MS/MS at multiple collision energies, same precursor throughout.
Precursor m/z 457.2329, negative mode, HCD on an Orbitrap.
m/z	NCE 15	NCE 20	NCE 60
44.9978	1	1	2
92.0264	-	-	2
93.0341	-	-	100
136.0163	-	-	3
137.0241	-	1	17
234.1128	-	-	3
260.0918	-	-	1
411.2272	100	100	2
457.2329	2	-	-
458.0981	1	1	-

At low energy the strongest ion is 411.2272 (C24H31N2O4-), but at high energy 93.0341 (C6H5O-) outgrows it.
Which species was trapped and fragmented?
[M+HCOO]-
Determine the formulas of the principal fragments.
411.2272 C24H31N2O4-; 137.0241 C7H5O3-; 93.0341 C6H5O-
Formula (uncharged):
C24H32N2O4
Compound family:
Benzene and substituted derivatives / Benzoic acids and derivatives
Record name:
trans-AUCB
Proposed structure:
O=C(NC1CCC(Oc2ccc(C(=O)O)cc2)CC1)NC12CC3CC(CC(C3)C1)C2
